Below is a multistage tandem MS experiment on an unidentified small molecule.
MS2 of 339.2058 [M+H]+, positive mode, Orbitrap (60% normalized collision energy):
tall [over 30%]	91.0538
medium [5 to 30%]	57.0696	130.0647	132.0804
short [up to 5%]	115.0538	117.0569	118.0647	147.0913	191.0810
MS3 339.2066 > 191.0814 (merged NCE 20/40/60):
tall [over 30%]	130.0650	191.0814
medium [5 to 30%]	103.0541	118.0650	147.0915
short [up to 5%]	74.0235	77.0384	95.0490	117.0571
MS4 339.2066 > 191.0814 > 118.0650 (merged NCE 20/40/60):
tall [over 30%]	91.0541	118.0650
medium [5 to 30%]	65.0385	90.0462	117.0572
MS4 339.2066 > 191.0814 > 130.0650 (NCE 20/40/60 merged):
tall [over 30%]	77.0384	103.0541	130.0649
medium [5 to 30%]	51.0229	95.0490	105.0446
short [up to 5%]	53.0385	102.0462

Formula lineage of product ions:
C21H27N2O2+ -(C11H16)-> C10H11N2O2+ -(C2H3NO2)-> C8H8N+
C21H27N2O2+ -(C11H16)-> C10H11N2O2+ -(CH3NO2)-> C9H8N+
Formula	C21H26N2O2
Smiles	CC(C)(C)OC(=O)NCc1cccc2c1CN(Cc1ccccc1)C2
Name	N-BOC-(2-Benzylisoindolin-4-yl)methanamine
